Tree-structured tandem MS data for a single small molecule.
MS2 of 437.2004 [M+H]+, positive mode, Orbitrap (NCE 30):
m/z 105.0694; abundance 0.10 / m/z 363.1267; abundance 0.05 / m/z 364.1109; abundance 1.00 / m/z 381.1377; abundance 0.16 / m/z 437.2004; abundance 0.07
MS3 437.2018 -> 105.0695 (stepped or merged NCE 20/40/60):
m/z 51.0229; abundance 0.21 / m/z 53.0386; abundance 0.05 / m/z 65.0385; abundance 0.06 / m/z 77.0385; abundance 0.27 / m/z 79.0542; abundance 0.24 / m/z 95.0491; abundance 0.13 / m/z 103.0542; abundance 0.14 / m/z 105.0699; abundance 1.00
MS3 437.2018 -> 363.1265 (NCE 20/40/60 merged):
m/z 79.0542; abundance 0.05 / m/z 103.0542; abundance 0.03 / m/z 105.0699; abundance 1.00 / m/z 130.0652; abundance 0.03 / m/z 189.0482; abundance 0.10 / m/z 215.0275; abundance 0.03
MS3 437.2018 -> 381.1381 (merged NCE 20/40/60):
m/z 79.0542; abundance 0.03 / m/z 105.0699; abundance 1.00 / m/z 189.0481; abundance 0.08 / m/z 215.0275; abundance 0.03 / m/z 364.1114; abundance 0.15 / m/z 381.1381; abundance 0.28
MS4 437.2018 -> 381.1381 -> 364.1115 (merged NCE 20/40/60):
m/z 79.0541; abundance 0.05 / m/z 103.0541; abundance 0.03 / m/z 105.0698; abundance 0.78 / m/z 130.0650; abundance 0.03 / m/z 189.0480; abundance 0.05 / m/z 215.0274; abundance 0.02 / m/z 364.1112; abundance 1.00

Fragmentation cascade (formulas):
C24H29N4O2S+ -(C16H20N4O2S)-> C8H9+
C24H29N4O2S+ -(C4H10O)-> C20H19N4OS+
C24H29N4O2S+ -(C4H8)-> C20H21N4O2S+ -(H3N)-> C20H18N3O2S+
1. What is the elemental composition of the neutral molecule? C24H28N4O2S
2. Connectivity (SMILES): O=C(NCc1ccc(C)cc1)c1ccc(-n2ccnc2SCC(=O)NC(C)(C)C)cc1
